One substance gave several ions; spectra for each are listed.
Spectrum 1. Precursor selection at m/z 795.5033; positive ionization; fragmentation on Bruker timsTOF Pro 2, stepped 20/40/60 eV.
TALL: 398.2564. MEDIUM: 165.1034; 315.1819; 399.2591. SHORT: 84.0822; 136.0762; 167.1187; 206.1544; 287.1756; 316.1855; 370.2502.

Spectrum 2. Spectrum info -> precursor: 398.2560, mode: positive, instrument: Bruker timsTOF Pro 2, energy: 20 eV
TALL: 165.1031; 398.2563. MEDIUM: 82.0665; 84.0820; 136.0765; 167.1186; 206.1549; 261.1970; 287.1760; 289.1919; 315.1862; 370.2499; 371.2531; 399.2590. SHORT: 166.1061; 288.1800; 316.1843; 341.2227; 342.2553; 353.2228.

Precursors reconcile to 397.2480 from 795.5033 as [2M+H]+, 397.2487 from 398.2560 as [M+H]+.
Which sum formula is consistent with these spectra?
C22H31N5O2
Q: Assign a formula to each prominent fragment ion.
from the [2M+H]+ precursor, 398.2564 C22H32N5O2+, 315.1819 C17H23N4O2+
Elucidated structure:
c1cccc(CCCOC2CCN(C(=O)c3nnn(C4CCNCC4)c3C)C2)c1
Name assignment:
4-{5-methyl-4-[3-(3-phenylpropoxy)pyrrolidine-1-carbonyl]-1H-1,2,3-triazol-1-yl}piperidine
